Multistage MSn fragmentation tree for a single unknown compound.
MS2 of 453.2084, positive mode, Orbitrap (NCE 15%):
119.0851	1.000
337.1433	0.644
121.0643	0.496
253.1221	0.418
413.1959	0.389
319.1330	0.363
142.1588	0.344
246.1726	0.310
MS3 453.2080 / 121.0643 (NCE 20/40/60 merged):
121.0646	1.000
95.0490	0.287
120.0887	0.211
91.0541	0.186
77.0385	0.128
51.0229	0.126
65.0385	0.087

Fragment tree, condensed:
C24H31F2O6+, minus C16H22F2O5 gives C8H9O+
Q: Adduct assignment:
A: [M+H]+
Q: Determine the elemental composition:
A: C24H30F2O6
Q: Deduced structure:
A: CC12CC(O)C3(F)C(CC(F)C4=CC(=O)C=CC43C)C1CC1OC(C)(C)OC12C(=O)CO
Q: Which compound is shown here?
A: Fluocinolone acetonide
